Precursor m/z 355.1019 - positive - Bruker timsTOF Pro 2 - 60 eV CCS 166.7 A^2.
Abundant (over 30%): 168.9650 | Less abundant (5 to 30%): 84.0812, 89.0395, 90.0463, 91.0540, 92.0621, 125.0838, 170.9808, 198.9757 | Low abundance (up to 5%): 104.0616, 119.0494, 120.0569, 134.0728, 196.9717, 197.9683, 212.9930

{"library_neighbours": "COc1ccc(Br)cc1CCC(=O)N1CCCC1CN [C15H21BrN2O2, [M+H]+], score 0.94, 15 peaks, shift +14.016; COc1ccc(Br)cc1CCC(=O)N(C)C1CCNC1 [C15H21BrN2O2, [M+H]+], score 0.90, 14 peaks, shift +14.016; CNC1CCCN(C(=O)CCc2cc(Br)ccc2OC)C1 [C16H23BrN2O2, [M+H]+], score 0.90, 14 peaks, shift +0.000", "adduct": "[M+H]+", "neutral_mass": "354.0943", "formula": "C16H23BrN2O2", "fragments": "198.9757 C8H8BrO+, 168.9650 C7H6Br+, 91.0540 C7H7+, 90.0463 C7H6+, 84.0812 C5H10N+", "smiles": "CNCC1CCCN1C(=O)CCc1cc(Br)ccc1OC"}
